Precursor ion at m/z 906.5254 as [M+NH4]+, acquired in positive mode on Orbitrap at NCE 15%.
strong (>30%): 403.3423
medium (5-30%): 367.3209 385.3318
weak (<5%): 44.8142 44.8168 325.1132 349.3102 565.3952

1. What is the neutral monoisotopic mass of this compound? 888.4930
2. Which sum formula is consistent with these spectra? C41H76O20
3. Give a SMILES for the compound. COC(=O)CC(CCCCCCCCCCCC(CCCCCC(C)OC1OC(CO)C(O)C(O)C1O)OC1OC(CO)C(O)C(O)C1O)OC1OC(CO)C(O)C(O)C1O
4. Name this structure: methyl 3,15,21-tris[[3,4,5-trihydroxy-6-(hydroxymethyl)oxan-2-yl]oxy]docosanoate
